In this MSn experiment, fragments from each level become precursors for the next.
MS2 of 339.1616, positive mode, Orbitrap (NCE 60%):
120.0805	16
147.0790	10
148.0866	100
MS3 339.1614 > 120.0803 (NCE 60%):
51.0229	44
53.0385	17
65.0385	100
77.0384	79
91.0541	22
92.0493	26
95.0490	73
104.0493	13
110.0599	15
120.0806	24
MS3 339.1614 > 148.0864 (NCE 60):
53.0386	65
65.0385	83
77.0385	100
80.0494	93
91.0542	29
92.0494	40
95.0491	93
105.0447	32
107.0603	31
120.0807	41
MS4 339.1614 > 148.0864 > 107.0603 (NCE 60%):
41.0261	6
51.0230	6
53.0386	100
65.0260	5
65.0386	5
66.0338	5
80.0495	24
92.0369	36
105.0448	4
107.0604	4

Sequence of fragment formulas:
C19H20FN4O+ -(C11H10FNO)-> C8H10N3+ -(C2H3N)-> C6H7N2+
Q: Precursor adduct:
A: [M+H]+
Q: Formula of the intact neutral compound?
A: C19H19FN4O
Q: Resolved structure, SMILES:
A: Cc1cc(C(=O)N2CCc3cc(F)cc(C)c3C2)c2c(C)[nH]nc2n1
